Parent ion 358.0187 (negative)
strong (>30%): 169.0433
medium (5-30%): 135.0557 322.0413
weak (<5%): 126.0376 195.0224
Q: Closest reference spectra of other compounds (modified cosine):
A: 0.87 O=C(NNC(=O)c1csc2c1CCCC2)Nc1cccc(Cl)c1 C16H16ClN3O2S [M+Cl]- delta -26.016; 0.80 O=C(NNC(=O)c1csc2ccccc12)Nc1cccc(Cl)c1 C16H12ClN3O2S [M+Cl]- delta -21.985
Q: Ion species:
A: [M+Cl]-
Q: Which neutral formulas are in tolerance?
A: C14H14ClN3O2S (-0.7 ppm), C11H12ClF2N3O4 (+2.7 ppm), C8H14F4N3O2PS (+3.9 ppm), C16H15Cl2NO2 (+4.1 ppm), C15H9N5O2S (+5.0 ppm); 42 CHNOPSFCl formulas within 5 ppm
Q: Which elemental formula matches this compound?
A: C14H14ClN3O2S
Q: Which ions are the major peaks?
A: 322.0413 C14H13ClN3O2S-
Q: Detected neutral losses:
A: ClH (hydrogen chloride) to 322.0413
Q: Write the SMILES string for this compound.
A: Cc1sc(NC(=O)Nc2ccc(Cl)cc2)c(C(N)=O)c1C
Q: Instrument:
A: Orbitrap ID-X
Q: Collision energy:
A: NCE 20
